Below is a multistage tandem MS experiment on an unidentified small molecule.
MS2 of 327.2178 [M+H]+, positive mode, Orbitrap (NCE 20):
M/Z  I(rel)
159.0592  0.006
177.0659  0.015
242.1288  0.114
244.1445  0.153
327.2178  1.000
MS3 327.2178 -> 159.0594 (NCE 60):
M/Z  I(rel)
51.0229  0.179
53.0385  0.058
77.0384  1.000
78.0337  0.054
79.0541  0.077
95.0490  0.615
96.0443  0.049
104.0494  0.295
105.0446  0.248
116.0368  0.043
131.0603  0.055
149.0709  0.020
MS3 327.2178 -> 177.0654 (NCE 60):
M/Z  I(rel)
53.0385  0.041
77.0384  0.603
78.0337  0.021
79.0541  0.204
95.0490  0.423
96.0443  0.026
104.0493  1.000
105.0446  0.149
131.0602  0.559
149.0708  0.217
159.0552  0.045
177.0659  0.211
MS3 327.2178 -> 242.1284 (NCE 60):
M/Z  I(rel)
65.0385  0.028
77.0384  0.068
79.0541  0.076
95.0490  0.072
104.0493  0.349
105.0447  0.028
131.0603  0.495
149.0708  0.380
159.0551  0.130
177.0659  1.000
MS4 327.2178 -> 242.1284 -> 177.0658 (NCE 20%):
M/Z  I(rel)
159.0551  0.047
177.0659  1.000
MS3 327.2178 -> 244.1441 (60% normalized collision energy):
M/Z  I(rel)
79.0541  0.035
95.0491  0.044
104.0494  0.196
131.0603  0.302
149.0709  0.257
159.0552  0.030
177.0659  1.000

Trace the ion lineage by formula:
C19H27N4O+ -(C5H11N)-> C14H16N3O+
C19H27N4O+ -(C5H9N)-> C14H18N3O+
formula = C19H26N4O
smiles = C1CCCN(C2CCN(C(=O)c3cn4ccc(C)cc4n3)CC2)C1
